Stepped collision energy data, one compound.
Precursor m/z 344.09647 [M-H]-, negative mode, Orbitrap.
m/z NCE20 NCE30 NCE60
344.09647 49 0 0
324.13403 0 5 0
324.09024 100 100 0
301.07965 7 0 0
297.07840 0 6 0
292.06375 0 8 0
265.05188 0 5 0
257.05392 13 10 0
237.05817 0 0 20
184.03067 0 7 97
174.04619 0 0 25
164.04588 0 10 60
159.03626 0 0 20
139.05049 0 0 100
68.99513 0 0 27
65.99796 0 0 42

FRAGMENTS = 324.09024 C16H11FN5O2-
FORMULA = C16H13F2N5O2
SMILES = COC(=O)c1cnn(-c2cc(Nc3c(F)cccc3F)ncn2)c1C
